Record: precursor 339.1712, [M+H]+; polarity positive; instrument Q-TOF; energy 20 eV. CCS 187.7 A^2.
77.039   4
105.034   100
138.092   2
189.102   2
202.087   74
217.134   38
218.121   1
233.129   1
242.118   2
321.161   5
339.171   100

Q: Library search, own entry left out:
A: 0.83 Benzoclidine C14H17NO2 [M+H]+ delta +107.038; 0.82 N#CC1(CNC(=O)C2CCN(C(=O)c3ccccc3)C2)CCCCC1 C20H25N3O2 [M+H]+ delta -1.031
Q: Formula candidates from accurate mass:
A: C20H22N2O3 (+2.6 ppm), C19H27ClO3 (-2.8 ppm), C14H23N6O2P (+5.7 ppm); 45 CHNOPSFCl formulas within 10 ppm
Q: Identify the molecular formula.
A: C20H22N2O3
Q: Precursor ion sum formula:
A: C20H23N2O3+
Q: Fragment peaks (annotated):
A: 321.161 C20H21N2O2+, 217.134 C13H17N2O+, 202.087 C12H12NO2+, 105.034 C7H5O+, 77.039 C6H5+
Q: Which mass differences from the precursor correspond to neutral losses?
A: H2O (water) to 321.161
Q: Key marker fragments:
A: 105.034 = benzoyl, 77.039 = phenyl
Q: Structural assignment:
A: CCOc1cccc(NC(=O)C2CCN(C(=O)c3ccccc3)C2)c1
Q: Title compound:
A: 1-benzoyl-N-(3-ethoxyphenyl)pyrrolidine-3-carboxamide
